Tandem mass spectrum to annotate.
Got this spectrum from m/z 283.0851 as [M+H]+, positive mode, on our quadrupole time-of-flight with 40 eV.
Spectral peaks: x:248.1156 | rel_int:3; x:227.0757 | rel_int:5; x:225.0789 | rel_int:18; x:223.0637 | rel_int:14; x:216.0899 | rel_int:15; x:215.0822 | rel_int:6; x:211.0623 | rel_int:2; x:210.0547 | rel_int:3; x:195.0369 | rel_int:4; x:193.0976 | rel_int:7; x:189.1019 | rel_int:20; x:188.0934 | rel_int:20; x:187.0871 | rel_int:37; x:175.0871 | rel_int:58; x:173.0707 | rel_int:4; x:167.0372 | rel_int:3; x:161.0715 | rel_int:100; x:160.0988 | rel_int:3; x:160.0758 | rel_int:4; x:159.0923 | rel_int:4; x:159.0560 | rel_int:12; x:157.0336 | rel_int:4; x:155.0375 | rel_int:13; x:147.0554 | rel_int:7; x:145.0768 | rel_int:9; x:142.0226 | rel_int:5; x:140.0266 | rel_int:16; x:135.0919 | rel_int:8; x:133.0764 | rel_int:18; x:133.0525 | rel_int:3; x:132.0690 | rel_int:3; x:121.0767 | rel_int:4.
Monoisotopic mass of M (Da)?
282.0771
What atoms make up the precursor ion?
C13H16ClN2O3+
What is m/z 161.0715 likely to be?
C9H9N2O+
For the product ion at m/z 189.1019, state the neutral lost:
C2H3ClO2
Give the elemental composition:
C13H15ClN2O3
Predicted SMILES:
COCC(=O)Nc1ccc(N2CCCC2=O)c(Cl)c1
